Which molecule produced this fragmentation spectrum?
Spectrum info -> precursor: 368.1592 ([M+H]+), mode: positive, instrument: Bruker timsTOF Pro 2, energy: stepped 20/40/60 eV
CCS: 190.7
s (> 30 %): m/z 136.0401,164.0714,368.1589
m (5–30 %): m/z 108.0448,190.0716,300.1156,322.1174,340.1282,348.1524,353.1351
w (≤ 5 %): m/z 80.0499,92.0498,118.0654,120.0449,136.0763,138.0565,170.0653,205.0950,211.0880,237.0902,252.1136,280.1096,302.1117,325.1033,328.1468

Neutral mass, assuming [M+H]+: 368.1592 - 1.0073 = 367.1519 Da.
77 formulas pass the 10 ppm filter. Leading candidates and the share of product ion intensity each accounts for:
C15H21F4N3O3 +0.1 ppm, 86%
C13H18FN9O3 +0.7 ppm, 94%
C19H24F2NO2P +1.8 ppm, 94%
C18H20F3N3O2 +3.2 ppm, 92%
C16H17N9O2 +3.8 ppm, 91%
The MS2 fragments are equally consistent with C18H20F3N3O2 and with C13H18FN9O3; C18H20F3N3O2 is the formula (+3.2 ppm, RDBE 9).
Formulas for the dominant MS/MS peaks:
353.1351 C17H18F3N3O2+, loss of a methyl radical (CH3)
348.1524 C18H20F2N3O2+, loss of hydrogen fluoride (FH)
340.1282 C16H17F3N3O2+, loss of ethylene (C2H4)
322.1174 C16H15F3N3O+, loss of ethanol (C2H6O)
300.1156 C16H15FN3O2+, loss of C2H6F2
190.0716 C8H9F3N2+, loss of C10H12NO2
164.0714 C9H10NO2+, loss of C9H11F3N2
136.0401 C7H6NO2+, loss of C11H15F3N2
108.0448 C6H6NO+, loss of C12H15F3N2O
Substructures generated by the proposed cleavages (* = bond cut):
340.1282 *Oc1nc(C)ccc1C(=O)Nc1ccc(N(C)C)cc1C(F)(F)F
322.1174 *c1nc(C)ccc1C(=O)Nc1ccc(N(C)C)cc1C(F)(F)F
164.0714 *C(=O)c1ccc(C)nc1OCC
136.0401 *Oc1nc(C)ccc1C(*)=O
Identification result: N-[4-(dimethylamino)-2-(trifluoromethyl)phenyl]-2-ethoxy-6-methylpyridine-3-carboxamide (C18H20F3N3O2) with SMILES CCOc1nc(C)ccc1C(=O)Nc1ccc(N(C)C)cc1C(F)(F)F.
